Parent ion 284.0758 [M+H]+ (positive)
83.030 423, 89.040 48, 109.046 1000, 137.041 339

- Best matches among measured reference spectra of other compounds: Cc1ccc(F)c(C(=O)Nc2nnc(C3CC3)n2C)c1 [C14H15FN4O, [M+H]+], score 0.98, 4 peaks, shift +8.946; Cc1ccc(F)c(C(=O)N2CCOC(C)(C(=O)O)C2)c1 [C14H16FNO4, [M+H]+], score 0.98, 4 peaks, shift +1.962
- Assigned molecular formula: C13H14FNO3S
- Is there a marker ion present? 109.046 = fluorobenzyl
- Candidate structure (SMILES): Cc1ccc(F)c(C(=O)NC2(C(=O)O)CCSC2)c1
- Name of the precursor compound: 3-(2-fluoro-5-methylbenzamido)thiolane-3-carboxylic acid
- Instrument: Bruker timsTOF Pro 2
- Collision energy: 60 eV
- CCS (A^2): 158.5
